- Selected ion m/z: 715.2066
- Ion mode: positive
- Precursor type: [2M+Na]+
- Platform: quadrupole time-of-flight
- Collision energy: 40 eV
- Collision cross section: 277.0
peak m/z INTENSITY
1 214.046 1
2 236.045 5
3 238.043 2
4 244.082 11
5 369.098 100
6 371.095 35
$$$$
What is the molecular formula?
C18H19ClN2O3
For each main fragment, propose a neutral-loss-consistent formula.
369.098 C18H19ClN2NaO3+
